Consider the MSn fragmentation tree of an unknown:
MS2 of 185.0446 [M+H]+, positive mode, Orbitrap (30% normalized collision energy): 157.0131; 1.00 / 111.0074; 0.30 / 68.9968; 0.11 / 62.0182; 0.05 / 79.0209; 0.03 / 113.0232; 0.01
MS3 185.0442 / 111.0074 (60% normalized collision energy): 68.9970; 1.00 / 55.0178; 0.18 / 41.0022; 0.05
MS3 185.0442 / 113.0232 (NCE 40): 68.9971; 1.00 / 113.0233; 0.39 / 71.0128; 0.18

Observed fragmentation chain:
C8H9O5+, minus C3H6O2 gives C5H3O3+
C8H9O5+, minus C3H4O2 gives C5H5O3+
{"formula": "C8H8O5", "smiles": "CCOc1cc(C(=O)O)oc(=O)c1"}
